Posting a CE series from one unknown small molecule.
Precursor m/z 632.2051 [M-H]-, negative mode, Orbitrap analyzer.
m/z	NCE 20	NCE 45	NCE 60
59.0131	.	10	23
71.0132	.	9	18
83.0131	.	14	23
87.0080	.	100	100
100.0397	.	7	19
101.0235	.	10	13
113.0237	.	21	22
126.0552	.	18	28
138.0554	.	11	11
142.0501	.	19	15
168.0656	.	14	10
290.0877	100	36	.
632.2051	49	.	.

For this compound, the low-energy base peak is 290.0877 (C11H16NO8-) and the high-energy base peak is 87.0080 (C3H3O3-).
Assign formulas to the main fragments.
290.0877 C11H16NO8-, 168.0656 C8H10NO3-, 142.0501 C6H8NO3-, 138.0554 C7H8NO2-, 126.0552 C6H8NO2-, 113.0237 C5H5O3-, 101.0235 C4H5O3-, 100.0397 C4H6NO2-
What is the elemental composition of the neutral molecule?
C23H39NO19
Deduced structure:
C1(NC(C)=O)C(O)CC(OC2C(O)C(CO)OC(OC(C(O)CO)C(O)C(O)C=O)C2O)(C(=O)O)OC1C(O)C(O)CO
Which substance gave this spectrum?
3'-Sialyllactose
